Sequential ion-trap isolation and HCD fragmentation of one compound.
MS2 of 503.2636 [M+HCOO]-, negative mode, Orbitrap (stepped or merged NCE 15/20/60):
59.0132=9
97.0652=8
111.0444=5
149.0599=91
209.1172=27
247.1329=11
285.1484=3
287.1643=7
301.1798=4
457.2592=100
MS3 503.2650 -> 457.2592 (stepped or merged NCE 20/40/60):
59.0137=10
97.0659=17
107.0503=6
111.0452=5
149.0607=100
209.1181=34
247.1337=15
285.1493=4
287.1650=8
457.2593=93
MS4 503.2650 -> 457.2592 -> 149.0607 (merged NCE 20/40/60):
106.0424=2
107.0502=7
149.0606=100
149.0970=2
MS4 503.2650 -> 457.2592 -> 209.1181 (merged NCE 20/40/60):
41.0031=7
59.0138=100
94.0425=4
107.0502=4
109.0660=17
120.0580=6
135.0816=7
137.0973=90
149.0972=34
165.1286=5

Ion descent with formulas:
C28H39O8- -(CH2O2)-> C27H37O6- -(C18H28O4)-> C9H9O2-
C28H39O8- -(CH2O2)-> C27H37O6- -(C15H20O3)-> C12H17O3-
formula: C27H38O6
np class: Terpenoids / Triterpenoids / Lanostane, Tirucallane and Euphane triterpenoids
name: lucidenic acid A
smiles: CC(CCC(=O)O)C1CC(=O)C2(C)C3=C(C(=O)CC12C)C1(C)CCC(=O)C(C)(C)C1CC3O
reported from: Ganoderma lucidum
